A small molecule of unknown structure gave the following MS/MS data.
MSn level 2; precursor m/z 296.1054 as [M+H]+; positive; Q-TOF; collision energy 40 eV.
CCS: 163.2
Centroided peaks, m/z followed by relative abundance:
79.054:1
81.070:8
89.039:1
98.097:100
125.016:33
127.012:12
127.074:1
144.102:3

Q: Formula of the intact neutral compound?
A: C15H18ClNO3
Q: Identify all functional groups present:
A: carboxylic acid; amide; benzene ring; aryl chloride
Q: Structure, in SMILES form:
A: O=C(Cc1ccc(Cl)cc1)NC1(C(=O)O)CCCCC1
